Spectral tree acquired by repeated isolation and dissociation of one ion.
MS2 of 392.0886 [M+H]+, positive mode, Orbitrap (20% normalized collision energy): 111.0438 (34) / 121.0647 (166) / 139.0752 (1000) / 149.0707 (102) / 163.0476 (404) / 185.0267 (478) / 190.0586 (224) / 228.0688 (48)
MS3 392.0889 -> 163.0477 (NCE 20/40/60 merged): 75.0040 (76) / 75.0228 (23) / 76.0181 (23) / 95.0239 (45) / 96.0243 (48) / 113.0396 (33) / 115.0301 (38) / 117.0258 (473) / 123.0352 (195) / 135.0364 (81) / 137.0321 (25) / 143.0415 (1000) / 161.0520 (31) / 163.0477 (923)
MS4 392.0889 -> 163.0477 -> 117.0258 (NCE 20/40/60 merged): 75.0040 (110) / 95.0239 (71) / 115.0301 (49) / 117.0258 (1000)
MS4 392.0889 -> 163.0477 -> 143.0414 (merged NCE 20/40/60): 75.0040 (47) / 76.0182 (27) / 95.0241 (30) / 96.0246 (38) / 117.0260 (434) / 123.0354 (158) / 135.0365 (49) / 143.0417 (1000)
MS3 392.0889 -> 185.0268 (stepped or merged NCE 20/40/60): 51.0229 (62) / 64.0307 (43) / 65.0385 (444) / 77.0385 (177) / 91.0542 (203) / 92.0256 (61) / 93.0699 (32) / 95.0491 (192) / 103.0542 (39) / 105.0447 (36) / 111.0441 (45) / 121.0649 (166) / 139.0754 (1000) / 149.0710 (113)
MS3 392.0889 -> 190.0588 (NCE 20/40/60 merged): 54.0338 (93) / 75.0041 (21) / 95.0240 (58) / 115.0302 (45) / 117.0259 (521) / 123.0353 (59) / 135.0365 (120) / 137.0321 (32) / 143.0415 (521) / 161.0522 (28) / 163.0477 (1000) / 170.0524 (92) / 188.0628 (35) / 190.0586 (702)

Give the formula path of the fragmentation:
C15H17F3N3O4S+ -(C9H11NO4S)-> C6H6F3N2+ -(C2H3F)-> C4H3F2N2+
C15H17F3N3O4S+ -(C9H11NO4S)-> C6H6F3N2+ -(FH)-> C6H5F2N2+
C15H17F3N3O4S+ -(C7H8F3N3O)-> C8H9O3S+
C15H17F3N3O4S+ -(C8H10O4S)-> C7H7F3N3+
formula	C15H16F3N3O4S
smiles	CCOc1cccc(S(=O)(=O)NC(=O)C(C)n2ccc(C(F)(F)F)n2)c1
